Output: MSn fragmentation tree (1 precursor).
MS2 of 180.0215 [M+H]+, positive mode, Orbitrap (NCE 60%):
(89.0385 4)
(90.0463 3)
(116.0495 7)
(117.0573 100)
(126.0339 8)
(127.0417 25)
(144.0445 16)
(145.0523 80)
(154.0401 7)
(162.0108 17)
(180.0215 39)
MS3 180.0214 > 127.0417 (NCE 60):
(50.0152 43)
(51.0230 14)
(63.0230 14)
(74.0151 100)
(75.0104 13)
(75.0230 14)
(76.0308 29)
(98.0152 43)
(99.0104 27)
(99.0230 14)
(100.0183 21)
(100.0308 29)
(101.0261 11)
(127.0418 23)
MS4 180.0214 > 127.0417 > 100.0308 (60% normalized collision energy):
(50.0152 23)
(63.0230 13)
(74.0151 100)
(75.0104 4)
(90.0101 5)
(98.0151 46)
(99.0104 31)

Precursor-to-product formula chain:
C9H7ClNO+ -(ClH2O)-> C9H5N+ -(CHN)-> C8H4+
- Determine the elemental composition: C9H6ClNO
- Annotated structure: Oc1ccc(Cl)c2cccnc12
- Compound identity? 5-CHLORO-8-HYDROXYQUINOLINE
